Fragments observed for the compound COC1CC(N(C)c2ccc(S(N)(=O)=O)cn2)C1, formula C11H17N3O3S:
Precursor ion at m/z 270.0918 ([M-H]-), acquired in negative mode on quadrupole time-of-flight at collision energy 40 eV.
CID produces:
x=77.964 | int=8 / x=118.041 | int=7 / x=132.058 | int=5 / x=133.064 | int=35 / x=148.053 | int=5 / x=158.074 | int=4 / x=159.080 | int=6 / x=171.004 | int=5
x=196.018 | int=25 | annotation=C7H6N3O2S- / x=197.100 | int=3 | annotation=C9H15N3S- / x=212.049 | int=100 / x=270.094 | int=5 | annotation=C11H16N3O3S-
CCS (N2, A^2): 170.6
